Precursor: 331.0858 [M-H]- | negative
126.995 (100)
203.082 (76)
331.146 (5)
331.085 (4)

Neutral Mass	332.0928
Formula	C17H17ClN2O3
Precursor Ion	C17H16ClN2O3-
Fragments	203.082 C11H11N2O2-, 126.995 C6H4ClO-
Smiles	Cc1cc(=O)c(C(=O)N2CCC(Oc3cccc(Cl)c3)C2)c[nH]1
Instrument	Bruker timsTOF Pro 2
Collision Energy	20 eV
Ccs	191.4
